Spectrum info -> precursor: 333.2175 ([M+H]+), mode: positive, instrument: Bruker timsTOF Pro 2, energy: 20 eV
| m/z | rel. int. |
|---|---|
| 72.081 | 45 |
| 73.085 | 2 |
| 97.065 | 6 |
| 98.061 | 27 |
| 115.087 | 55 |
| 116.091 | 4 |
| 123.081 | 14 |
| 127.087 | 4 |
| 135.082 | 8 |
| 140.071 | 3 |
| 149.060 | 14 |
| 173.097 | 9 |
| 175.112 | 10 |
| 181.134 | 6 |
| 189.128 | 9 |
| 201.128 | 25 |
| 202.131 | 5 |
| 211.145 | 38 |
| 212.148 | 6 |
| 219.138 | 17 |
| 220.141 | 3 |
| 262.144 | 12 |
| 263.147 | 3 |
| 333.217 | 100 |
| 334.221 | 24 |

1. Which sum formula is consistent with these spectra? C19H28N2O3
2. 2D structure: C=CCN(C)C(=O)NCC1(c2cc(C)ccc2OC)CCOCC1
